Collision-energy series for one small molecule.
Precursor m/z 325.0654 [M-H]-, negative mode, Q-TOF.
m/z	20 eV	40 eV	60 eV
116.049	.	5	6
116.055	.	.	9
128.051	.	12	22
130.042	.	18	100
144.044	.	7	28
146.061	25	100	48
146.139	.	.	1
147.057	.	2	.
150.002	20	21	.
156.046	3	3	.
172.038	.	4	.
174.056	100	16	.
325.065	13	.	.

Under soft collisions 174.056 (C10H8NO2-) leads; under hard collisions 130.042 (C9H6O-) leads.
{"fragments": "174.056 C10H8NO2-; 150.002 C7H4NOS-; 146.061 C9H8NO-; 144.044 C9H6NO-; 130.042 C9H6O-; 128.051 C9H6N-", "formula": "C17H14N2O3S", "smiles": "O=C(NC1c2ccccc2CC1O)c1cnc(-c2ccco2)s1", "name": "2-(furan-2-yl)-N-[(1S,2R)-2-hydroxy-2,3-dihydro-1H-inden-1-yl]-1,3-thiazole-5-carboxamide"}
